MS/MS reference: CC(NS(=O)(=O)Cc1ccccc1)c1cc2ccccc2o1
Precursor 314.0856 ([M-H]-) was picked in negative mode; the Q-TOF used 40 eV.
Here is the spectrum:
peak_mz = [63.963,77.978,91.056,115.045,116.050,117.034,144.045,155.016,196.046]
i = [84,17,3,2,4,100,6,4,4]
annotation = ["O2S-","CH2O2S-","C7H7-","","C8H6N-","C8H5O-","C9H6NO-","C7H7O2S-",""]
Collision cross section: 174.3
